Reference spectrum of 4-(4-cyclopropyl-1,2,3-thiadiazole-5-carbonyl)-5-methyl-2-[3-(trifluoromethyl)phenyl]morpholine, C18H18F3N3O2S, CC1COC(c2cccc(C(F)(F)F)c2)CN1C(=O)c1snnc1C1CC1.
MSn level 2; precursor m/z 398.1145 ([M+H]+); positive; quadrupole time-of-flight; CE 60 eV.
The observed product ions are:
84.045 [0.07]
97.011 [0.10]
99.027 [0.02]
127.041 [0.02]
133.045 [0.05]
141.052 [0.04]
145.027 [0.03]
146.040 [0.06]
151.036 [0.08]
153.052 [0.03]
159.042 [0.09]
166.047 [0.03]
169.026 [0.05]
171.042 [0.04]
172.045 [0.02]
173.058 [0.02]
176.031 [0.24]
194.042 [0.04]
196.037 [1.00]
214.048 [0.08]
Collision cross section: 181.0
